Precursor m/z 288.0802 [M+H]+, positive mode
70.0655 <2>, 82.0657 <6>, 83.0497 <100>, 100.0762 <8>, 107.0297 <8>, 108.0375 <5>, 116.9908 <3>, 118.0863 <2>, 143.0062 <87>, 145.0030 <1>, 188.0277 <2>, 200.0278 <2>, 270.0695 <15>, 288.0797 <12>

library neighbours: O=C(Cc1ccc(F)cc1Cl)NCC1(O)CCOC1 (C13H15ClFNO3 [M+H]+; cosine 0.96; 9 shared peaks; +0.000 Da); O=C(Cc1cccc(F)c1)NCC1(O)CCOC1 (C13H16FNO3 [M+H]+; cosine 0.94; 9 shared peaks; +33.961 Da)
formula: C13H15ClFNO3
precursor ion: C13H16ClFNO3+
fragments: 270.0695 C13H14ClFNO2+; 143.0062 C7H5ClF+; 108.0375 C7H5F+; 107.0297 C7H4F+; 100.0762 C5H10NO+; 83.0497 C5H7O+; 82.0657 C5H8N+
smiles: O=C(Cc1c(F)cccc1Cl)NCC1(O)CCOC1
instrument: Bruker timsTOF Pro 2
collision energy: 20/40/60 eV combined
ccs: 160.2
